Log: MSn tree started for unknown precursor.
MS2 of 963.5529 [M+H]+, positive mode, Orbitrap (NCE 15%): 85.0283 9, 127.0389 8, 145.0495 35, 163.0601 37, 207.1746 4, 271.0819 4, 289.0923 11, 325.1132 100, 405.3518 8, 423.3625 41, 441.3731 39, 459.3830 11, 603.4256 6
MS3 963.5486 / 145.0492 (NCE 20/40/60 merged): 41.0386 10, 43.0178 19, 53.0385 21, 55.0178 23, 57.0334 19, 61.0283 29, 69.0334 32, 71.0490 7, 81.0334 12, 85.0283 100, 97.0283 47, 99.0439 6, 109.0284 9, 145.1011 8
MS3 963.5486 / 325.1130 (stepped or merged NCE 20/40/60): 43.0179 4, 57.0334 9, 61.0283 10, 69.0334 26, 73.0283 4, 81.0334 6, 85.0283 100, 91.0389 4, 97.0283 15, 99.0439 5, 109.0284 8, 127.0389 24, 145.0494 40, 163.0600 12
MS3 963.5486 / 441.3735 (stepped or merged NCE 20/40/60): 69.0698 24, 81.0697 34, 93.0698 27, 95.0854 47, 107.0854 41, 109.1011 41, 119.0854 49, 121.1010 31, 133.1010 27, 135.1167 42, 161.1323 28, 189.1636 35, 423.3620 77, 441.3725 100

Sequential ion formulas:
C48H83O19+, minus C42H74O15 gives C6H9O4+
C48H83O19+, minus C18H34O17 gives C30H49O2+
Molecular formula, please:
C48H82O19
Based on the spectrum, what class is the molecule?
Lipids and lipid-like molecules > Steroids and steroid derivatives
What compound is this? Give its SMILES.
CC(CCC(OC1OC(COC2OC(CO)C(O)C(O)C2O)C(O)C(O)C1OC1OC(CO)C(O)C(O)C1O)C(C)(C)O)C1CCC2(C)C3CC=C4C(CCC(O)C4(C)C)C3(C)C(O)CC12C
What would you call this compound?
Mogroside III A1
